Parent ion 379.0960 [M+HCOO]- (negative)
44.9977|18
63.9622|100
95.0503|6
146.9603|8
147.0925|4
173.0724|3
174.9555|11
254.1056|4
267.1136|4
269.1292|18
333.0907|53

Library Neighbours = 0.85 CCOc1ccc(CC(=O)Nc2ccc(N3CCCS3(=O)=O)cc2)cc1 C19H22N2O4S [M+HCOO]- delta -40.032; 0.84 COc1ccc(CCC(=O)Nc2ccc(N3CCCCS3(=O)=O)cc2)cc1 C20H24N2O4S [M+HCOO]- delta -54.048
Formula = C16H18N2O4S
Fragments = 333.0907 C16H17N2O4S-; 269.1292 C16H17N2O2-; 267.1136 C16H15N2O2-; 254.1056 C15H14N2O2-; 173.0724 C10H9N2O-; 147.0925 C9H11N2-; 95.0503 C6H7O-; 63.9622 O2S-
Neutral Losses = CH2O2 (formic acid from the adduct) to 333.0907
Smiles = Cc1cc(C(=O)Nc2ccc(N3CCCS3(=O)=O)cc2)c(C)o1
Instrument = Orbitrap ID-X, MSn scans merged into one pseudo-MS2
Collision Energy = merged NCE 15/20/40/60
